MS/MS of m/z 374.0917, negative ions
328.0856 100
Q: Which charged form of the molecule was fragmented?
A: [M+HCOO]-
Q: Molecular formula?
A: C14H19NO6S
Q: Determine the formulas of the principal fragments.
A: 328.0856 C14H18NO6S-
Q: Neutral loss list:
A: CH2O2 (formic acid from the adduct) to 328.0856
Q: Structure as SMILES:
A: COc1ccc(S(=O)(=O)N2CCC(C(=O)O)CC2)c(OC)c1
Q: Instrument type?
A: Orbitrap ID-X
Q: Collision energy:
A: 15% (normalized)
